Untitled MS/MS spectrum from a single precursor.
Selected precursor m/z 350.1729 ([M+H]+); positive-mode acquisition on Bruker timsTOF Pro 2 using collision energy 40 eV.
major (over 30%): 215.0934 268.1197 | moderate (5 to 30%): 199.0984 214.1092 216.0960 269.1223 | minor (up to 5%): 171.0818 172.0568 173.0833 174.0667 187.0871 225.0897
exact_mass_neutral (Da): 349.1651. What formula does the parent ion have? C18H20N7O+. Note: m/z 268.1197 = C14H14N5O+. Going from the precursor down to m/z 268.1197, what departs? C4H6N2. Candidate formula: C18H19N7O. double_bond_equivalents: 13. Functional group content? pyridine; pyrazole. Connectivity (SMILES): Cc1cnn(CCc2nc(-c3ccc(-n4nc(C)cc4C)nc3)no2)c1.
